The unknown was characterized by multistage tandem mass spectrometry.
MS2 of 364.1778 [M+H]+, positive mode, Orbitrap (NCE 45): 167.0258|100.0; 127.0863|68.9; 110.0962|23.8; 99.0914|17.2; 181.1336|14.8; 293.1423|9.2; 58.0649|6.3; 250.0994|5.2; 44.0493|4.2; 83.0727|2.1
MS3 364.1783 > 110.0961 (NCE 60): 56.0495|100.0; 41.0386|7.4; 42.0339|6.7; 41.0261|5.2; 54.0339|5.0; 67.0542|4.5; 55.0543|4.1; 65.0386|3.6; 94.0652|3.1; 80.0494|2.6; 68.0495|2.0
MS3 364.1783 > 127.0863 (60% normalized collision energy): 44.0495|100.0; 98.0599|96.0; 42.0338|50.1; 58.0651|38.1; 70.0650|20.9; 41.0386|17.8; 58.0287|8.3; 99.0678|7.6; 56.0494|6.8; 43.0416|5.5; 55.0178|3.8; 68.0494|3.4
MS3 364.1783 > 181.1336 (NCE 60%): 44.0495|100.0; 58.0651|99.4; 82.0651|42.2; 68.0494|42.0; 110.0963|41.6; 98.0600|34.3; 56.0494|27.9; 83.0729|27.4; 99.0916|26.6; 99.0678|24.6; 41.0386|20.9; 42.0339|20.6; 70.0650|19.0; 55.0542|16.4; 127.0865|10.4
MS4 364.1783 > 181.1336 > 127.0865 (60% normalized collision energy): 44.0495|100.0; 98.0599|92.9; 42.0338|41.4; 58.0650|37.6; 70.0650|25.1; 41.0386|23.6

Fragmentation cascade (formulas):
C19H27ClN3O2+ -(C12H15ClN2O2)-> C7H12N+
C19H27ClN3O2+ -(C13H16ClNO)-> C6H11N2O+
C19H27ClN3O2+ -(C9H10ClNO)-> C10H17N2O+ -(C4H6)-> C6H11N2O+
{"formula": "C19H26ClN3O2", "name": "2-chloro-4,5-dimethyl-N-[1-(1-methyl-2-oxopyrrolidin-3-yl)piperidin-4-yl]benzamide", "smiles": "c1(C(=O)NC2CCN(C3CCN(C)C3=O)CC2)cc(C)c(C)cc1Cl"}
